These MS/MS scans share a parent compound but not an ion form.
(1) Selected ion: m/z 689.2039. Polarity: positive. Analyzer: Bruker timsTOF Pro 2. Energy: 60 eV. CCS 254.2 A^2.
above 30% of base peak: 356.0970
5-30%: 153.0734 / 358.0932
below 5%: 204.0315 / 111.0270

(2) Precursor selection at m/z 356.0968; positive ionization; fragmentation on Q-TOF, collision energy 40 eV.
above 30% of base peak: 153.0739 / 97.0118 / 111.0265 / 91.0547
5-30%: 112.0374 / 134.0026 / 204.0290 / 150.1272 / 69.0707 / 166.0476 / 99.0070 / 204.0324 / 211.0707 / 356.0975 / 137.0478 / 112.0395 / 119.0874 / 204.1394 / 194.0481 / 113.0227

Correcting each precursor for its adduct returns 333.1073 from 689.2039 as [2M+Na]+; 333.1076 from 356.0968 as [M+Na]+.
1. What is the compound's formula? C14H23NO4S2
2. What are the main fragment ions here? from the [2M+Na]+ precursor, 356.0970 C14H23NNaO4S2+; 153.0734 C9H13S+
3. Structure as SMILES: COCCS(=O)(=O)CC(=O)NC(c1cccs1)C(C)(C)C
